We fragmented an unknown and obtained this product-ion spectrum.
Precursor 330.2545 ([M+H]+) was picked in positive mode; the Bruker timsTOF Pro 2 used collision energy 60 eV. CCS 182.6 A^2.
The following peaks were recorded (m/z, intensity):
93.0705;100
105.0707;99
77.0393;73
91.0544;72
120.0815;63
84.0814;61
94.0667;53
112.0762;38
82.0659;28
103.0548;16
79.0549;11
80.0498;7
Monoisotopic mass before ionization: 329.2467. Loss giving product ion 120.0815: C12H22N2O. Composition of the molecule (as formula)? C20H31N3O. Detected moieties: amide; secondary amine; tertiary amine; benzene ring; piperidine. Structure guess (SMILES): C1CNCCC1C(=O)NCc1ccccc1CN1CCCC(C)C1.
